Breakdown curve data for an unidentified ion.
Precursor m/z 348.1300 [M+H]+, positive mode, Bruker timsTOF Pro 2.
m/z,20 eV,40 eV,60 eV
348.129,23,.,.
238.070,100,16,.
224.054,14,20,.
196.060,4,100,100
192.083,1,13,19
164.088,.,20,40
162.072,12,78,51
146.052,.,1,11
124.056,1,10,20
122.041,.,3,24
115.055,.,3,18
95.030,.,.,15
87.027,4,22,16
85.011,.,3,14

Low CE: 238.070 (C12H13FNOS+) most intense. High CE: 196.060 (C10H11FNS+) most intense.
fragments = 238.070 C12H13FNOS+; 224.054 C11H11FNOS+; 196.060 C10H11FNS+; 192.083 C11H11FNO+; 164.088 C10H11FN+; 162.072 C10H9FN+; 124.056 C7H7FN+; 122.041 C7H5FN+
formula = C16H18FN5OS
smiles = O=C1C(SCc2nnnn2C2CC2)CCCN1c1cccc(F)c1
